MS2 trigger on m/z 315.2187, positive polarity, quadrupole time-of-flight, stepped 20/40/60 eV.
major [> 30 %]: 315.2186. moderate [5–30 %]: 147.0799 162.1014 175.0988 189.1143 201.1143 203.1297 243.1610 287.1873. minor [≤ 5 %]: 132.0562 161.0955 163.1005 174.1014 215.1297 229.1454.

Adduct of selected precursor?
[M+H]+
Which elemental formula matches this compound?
C18H26N4O
Identify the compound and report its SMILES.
C1CC(OC2CCC2)CCCN1c1ccnc2c1c(C)nn2C
